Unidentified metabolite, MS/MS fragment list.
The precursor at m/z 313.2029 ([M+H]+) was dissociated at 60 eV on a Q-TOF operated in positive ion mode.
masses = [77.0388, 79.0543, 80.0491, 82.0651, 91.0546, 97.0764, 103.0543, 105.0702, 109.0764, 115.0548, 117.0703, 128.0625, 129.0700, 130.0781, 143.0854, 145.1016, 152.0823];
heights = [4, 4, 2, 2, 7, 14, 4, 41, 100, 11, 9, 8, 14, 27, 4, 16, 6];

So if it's [M+H]+, the molecule itself is 313.2029 - 1.0073 = 312.1956 Da.
Within 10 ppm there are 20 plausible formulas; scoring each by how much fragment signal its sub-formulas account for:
C15H25FN4O2 -1.7 ppm, 91%
C18H24N4O +2.0 ppm, 98%
C16H29N2O2P -3.3 ppm, 83%
C11H21FN10 +6.9 ppm, 98%
C15H28N4OS -8.8 ppm, 86%
C18H24N4O and C11H21FN10 tie on the fragments. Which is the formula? C18H24N4O (+2.0 ppm, RDBE 9).
What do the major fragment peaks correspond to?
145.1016 C11H13+, loss of C7H12N4O
130.0781 C10H10+, loss of C8H15N4O
129.0700 C10H9+, loss of C8H16N4O
109.0764 C6H9N2+, loss of C12H16N2O
105.0702 C8H9+, loss of C10H16N4O
Putative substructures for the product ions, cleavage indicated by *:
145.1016 *C1c2cc(C)ccc2CC1C
109.0764 *Cc1cnn(C)c1C
105.0702 *Cc1ccc(C)cc1*
Thus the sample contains 1-[(1,5-dimethyl-1H-pyrazol-4-yl)methyl]-3-(2,6-dimethyl-2,3-dihydro-1H-inden-1-yl)urea (C18H24N4O), drawn as c1cc(C)cc2c1CC(C)C2NC(=O)NCc1cnn(C)c1C.
